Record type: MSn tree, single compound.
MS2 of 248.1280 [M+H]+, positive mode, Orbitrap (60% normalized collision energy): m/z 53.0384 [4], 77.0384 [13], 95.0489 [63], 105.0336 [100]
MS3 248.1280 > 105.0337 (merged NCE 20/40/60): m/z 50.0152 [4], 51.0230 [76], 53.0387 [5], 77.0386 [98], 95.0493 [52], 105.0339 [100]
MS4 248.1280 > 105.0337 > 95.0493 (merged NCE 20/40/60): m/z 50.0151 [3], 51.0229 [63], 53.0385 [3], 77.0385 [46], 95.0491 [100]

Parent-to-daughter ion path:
C14H18NO3+ -(C7H13NO2)-> C7H5O+
{"formula": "C14H17NO3", "smiles": "CC1(C(=O)O)CCN(C(=O)c2ccccc2)CC1"}
